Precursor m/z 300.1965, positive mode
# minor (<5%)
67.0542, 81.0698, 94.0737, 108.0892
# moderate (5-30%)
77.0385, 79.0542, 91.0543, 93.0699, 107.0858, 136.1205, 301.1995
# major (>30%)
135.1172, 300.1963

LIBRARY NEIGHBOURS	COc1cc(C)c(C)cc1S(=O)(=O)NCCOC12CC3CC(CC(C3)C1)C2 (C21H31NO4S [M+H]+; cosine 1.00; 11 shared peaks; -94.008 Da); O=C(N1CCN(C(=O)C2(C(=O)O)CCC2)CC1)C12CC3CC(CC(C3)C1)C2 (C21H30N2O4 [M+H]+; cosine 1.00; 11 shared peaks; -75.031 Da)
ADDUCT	[M+H]+
FORMULA	C19H25NO2
GROUPS	amide, methoxy, benzene ring
NAME	N-(adamantan-1-yl)-2-(2-methoxyphenyl)acetamide
SMILES	COc1ccccc1CC(=O)NC12CC3CC(CC(C3)C1)C2
INSTRUMENT	Bruker timsTOF Pro 2
COLLISION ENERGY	20/40/60 eV combined
CCS	176.1
